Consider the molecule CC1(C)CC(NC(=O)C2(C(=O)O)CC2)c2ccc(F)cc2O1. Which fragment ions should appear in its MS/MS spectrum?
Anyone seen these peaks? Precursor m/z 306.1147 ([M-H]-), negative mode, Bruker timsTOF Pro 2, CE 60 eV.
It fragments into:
5–30 % at m/z 138.0361, 91.0197, 84.0458, 176.0520, 116.0138.
> 30 % at m/z 111.0256, 136.0209, 161.0412.
Ion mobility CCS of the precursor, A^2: 176.7
